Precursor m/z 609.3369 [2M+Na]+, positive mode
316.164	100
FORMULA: C15H23N3O3
INSTRUMENT: Bruker timsTOF Pro 2
COLLISION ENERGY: 20/40/60 eV combined
CCS: 242.6
